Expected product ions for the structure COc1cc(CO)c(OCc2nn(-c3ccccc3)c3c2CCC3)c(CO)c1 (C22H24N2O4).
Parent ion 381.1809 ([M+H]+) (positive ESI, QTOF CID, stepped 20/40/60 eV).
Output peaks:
- +++, > 30 %: 197.1088 [C13H13N2+]
- ++, 5–30 %: 156.0811, 363.1710 [C22H23N2O3+]
- +, ≤ 5 %: 117.0581, 130.0663, 157.0889, 170.0961, 215.1190 [C13H15N2O+], 345.1608 [C22H21N2O2+]
Ion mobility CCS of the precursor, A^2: 193.2
